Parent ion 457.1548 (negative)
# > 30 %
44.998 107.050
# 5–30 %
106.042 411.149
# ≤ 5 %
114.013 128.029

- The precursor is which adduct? [M+HCOO]-
- Which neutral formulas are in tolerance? C21H24N4O3S (-0.8 ppm), C16H25ClN8OS (+1.3 ppm), C13H26ClFN8O2S (-1.5 ppm), C21H27ClF2N2S (+3.5 ppm); 78 CHNOPSFCl formulas within 5 ppm
- Which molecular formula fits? C21H24N4O3S
- Name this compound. N-(4-methoxybenzyl)-2-({4-methyl-5-[(2-methylphenoxy)methyl]-4H-1,2,4-triazol-3-yl}sulfanyl)acetamide
- Please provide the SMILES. COc1ccc(CNC(=O)CSc2nnc(COc3ccccc3C)n2C)cc1
- Instrument: Orbitrap ID-X, MSn scans merged into one pseudo-MS2
- Collision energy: stepped or merged NCE 15/20/40/60
